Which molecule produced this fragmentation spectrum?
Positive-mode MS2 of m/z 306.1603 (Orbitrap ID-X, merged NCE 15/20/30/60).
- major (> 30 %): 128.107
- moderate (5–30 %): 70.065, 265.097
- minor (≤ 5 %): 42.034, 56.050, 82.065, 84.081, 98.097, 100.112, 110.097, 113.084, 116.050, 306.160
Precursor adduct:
[M+H]+
Identify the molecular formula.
C16H20FN3O2
Inferred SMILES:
Cc1cc(-c2noc(C(C)N3CCOC(C)C3)n2)ccc1F
